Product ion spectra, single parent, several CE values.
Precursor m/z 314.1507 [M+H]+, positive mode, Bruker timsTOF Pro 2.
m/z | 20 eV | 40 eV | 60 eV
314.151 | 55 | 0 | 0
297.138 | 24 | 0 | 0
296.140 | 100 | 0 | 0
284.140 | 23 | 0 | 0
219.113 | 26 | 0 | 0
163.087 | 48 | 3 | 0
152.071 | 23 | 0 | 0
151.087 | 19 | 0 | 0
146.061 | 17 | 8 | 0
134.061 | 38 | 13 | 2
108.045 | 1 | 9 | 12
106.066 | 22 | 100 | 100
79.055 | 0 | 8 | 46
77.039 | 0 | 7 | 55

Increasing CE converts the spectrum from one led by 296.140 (C17H18N3O2+) to one led by 106.066 (C7H8N+).
{"formula": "C17H19N3O3", "smiles": "N(C(=O)c1cc(C)c(C)cn1)C1CCOC1c1ccc(=O)[nH]c1"}
